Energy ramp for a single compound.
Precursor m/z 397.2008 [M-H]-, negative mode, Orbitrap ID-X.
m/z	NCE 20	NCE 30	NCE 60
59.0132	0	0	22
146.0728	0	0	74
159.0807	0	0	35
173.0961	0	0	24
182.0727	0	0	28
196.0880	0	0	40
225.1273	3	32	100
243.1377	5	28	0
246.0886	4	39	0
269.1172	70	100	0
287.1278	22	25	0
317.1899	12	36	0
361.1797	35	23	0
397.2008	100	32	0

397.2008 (C24H29O5-) rules the low-energy spectrum, and 225.1273 (C16H17O-) rules the high-energy one.
{"fragments": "361.1797 C24H25O3-; 317.1899 C23H25O-; 287.1278 C17H19O4-; 269.1172 C17H17O3-; 246.0886 C14H14O4-; 243.1377 C16H19O2-; 225.1273 C16H17O-; 196.0880 C14H12O-", "formula": "C24H30O5", "smiles": "CC#CCC(C)C(O)C=CC1C(O)CC2Oc3c(CCCC(=O)O)cccc3C21", "name": "beraprost"}
